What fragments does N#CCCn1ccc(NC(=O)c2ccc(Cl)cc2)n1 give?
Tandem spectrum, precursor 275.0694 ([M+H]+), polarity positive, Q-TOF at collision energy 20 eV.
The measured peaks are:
138.9947 (100, C7H4ClO+), 222.0442 (52, C10H9ClN3O+), 204.0317 (31, C10H7ClN3+), 275.0708 (26, C13H12ClN4O+), 120.0539 (13, C6H6N3+), 141.0068 (9), 257.0585 (8, C13H10ClN4+), 75.0213 (6, C6H3+), 206.0340 (6), 169.0872 (5), 110.0353 (5, C4H4N3O+)
Ion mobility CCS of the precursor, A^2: 164.3
